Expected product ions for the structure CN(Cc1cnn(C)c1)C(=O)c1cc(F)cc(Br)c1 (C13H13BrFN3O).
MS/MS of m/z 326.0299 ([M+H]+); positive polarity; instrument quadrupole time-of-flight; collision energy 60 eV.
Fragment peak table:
strong (>30%): [95.0614 172.9403 [C6H3BrF+]]
medium (5-30%): [94.0218 [C6H3F+]]
weak (<5%): [68.0505 83.0611 [C4H7N2+] 152.9333 [C6H2Br+]]
CCS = 173.7
